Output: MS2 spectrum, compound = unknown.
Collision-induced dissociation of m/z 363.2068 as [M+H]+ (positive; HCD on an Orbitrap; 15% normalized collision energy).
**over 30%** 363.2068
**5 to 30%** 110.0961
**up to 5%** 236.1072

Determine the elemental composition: C23H26N2O2. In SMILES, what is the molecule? O=C(OC1CN2CCC1CC2)N1CCc2ccccc2C1c1ccccc1. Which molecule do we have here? Solifenacin.
